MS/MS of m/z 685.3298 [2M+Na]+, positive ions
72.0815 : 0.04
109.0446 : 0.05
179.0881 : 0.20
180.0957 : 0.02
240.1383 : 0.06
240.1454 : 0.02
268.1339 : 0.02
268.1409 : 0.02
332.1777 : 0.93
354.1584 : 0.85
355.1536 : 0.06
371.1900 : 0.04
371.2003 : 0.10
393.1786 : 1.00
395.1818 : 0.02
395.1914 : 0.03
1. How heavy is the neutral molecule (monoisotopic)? 331.1696
2. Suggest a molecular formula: C18H22FN3O2
3. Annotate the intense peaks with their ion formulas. 354.1584 C18H22FN3NaO2+, 109.0446 C7H6F+, 72.0815 C4H10N+
4. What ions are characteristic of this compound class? 109.0446 = fluorobenzyl
5. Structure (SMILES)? Cc1cc(C)n(CC(=O)NC(c2ccc(F)cc2)C2CCCO2)n1
6. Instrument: Bruker timsTOF Pro 2
7. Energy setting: stepped 20/40/60 eV
8. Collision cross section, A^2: 258.4
